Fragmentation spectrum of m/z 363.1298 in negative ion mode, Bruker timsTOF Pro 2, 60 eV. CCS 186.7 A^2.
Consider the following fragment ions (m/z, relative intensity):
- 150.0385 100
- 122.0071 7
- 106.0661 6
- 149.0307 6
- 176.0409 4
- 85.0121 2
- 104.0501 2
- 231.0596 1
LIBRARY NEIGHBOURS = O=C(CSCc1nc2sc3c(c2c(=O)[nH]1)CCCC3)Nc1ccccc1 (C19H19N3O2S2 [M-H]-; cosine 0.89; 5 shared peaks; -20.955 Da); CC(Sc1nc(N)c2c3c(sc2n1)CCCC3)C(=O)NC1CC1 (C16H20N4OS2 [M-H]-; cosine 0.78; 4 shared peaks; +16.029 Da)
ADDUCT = [M-H]-
NEUTRAL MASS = 364.1369
CANDIDATE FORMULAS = C17H21FN4O2S (+0.4 ppm), C18H22FN2O3P (+5.1 ppm), C13H27ClF2N2O3S (-7.7 ppm), C11H19F2N8O2P (+9.4 ppm); 96 CHNOPSFCl formulas within 10 ppm
FORMULA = C17H21FN4O2S
PRECURSOR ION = C17H20FN4O2S-
SMILES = N#Cc1c(NC(=O)CCN2CC(F)CC2C(N)=O)sc2c1CCCC2
